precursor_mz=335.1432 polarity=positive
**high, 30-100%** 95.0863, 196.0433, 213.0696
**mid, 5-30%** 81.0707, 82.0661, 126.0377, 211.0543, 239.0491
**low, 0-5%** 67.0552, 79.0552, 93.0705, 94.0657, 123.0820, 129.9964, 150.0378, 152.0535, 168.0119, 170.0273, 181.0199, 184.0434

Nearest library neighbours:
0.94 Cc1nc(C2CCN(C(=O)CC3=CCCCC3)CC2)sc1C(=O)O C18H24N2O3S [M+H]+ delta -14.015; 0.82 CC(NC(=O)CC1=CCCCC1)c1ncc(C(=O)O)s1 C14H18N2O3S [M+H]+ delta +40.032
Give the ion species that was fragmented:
[M+H]+
Possible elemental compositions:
C17H22N2O3S (+2.4 ppm), C13H26F3O2PS (+4.8 ppm), C15H19FN6S (-5.0 ppm), C16H21F3O4 (-9.8 ppm); 63 CHNOPSFCl formulas within 10 ppm
What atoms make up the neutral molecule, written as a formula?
C17H22N2O3S
Functional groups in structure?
carboxylic acid, amide, piperidine, thiazole
Identify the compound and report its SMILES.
O=C(O)c1cnc(C2CCN(C(=O)CC3=CCCCC3)CC2)s1
MS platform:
Bruker timsTOF Pro 2
CE:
40 eV
CCS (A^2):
185.2
